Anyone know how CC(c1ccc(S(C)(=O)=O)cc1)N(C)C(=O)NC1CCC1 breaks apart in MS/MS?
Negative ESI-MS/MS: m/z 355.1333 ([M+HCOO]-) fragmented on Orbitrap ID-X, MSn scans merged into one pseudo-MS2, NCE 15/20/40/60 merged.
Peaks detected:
44.9977:100 63.9623:6[O2S-] 78.9859:6[CH3O2S-] 139.9937:4[C6H4O2S-] 155.0172:18[C7H7O2S-] 309.1260:7
